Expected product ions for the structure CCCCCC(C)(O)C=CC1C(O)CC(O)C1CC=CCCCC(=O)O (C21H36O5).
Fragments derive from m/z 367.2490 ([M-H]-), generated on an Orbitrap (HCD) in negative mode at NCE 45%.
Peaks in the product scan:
- {41.0030, 36} <C2HO->
- {43.0186, 24} <C2H3O->
- {59.0136, 52} <C2H3O2->
- {83.0500, 52} <C5H7O->
- {111.0814, 54} <C7H11O->
- {113.0970, 34} <C7H13O->
- {165.1282, 69} <C11H17O->
- {171.1025, 100} <C9H15O3->
- {181.1233, 44} <C11H17O2->
- {207.1753, 30} <C14H23O->
- {209.1182, 34} <C12H17O3->
- {261.2224, 36} <C18H29O->
